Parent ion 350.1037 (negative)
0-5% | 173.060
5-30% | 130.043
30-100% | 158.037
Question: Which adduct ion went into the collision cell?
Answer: [M-H]-
Question: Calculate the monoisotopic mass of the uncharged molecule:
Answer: 351.1107
Question: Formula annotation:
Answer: C20H17NO5
Question: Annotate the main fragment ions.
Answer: 173.060 C11H9O2-; 158.037 C10H6O2-; 130.043 C9H6O-
Question: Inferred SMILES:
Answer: CCc1ccc2oc(C(=O)NCc3ccc4c(c3)OCO4)cc(=O)c2c1
Question: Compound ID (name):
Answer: N-[(1,3-dioxaindan-5-yl)methyl]-6-ethyl-4-oxo-4H-chromene-2-carboxamide
Question: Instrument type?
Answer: Bruker timsTOF Pro 2
Question: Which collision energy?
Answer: 60 eV
Question: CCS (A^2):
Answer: 193.6
